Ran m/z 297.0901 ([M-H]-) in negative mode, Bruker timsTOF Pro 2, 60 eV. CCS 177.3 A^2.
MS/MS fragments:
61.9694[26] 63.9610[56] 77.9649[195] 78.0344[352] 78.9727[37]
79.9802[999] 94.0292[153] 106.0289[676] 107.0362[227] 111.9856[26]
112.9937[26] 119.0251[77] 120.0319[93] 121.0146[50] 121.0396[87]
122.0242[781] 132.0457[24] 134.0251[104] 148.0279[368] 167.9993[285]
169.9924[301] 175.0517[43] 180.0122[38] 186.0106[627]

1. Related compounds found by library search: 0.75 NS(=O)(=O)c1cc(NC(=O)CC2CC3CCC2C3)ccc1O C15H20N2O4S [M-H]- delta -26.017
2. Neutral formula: C13H18N2O4S
3. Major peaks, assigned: 186.0106 C6H6N2O3S-; 106.0289 C6H4NO-; 79.9802 H2NO2S-
4. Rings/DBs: 6
5. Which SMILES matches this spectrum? C=C(C)CC(C)C(=O)Nc1ccc(O)c(S(N)(=O)=O)c1
